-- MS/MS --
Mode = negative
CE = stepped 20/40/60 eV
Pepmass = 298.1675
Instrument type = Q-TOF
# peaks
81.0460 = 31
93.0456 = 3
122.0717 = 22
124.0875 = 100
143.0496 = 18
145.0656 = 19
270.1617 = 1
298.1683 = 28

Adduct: [M-H]-
Neutral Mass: 299.1746
Formula: C16H21N5O
Smiles: Cc1ccccc1CCC(=O)NC1CNCC1n1ccnn1
